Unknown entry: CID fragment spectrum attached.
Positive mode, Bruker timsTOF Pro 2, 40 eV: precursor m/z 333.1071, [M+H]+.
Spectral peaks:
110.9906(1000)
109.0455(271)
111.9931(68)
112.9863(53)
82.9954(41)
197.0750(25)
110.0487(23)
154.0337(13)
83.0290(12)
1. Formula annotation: C17H17FN2O2S
2. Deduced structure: O=C(Cc1ccccc1F)N1CCN(C(=O)c2ccsc2)CC1
3. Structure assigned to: 2-(2-fluorophenyl)-1-[4-(thiophene-3-carbonyl)piperazin-1-yl]ethan-1-one
